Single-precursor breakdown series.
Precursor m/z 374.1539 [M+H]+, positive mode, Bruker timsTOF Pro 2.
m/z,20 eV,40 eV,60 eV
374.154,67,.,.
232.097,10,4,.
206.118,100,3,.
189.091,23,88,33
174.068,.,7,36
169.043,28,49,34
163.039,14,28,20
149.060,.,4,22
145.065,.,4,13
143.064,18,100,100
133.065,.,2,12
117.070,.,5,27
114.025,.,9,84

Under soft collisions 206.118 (C12H16NO2+) leads; under hard collisions 143.064 (C6H11N2S+) leads.
Q: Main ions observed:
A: 206.118 C12H16NO2+; 189.091 C12H13O2+; 169.043 C7H9N2OS+; 149.060 C9H9O2+; 145.065 C10H9O+; 143.064 C6H11N2S+; 133.065 C9H9O+; 117.070 C9H9+
Q: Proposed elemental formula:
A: C19H23N3O3S
Q: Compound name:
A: 2-(2,3-dihydro-1,4-benzodioxin-6-yl)-N-(4-propyl-1,3-thiazol-2-yl)pyrrolidine-1-carboxamide
Q: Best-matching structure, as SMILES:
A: s1cc(CCC)nc1NC(=O)N1CCCC1c1ccc2c(c1)OCCO2
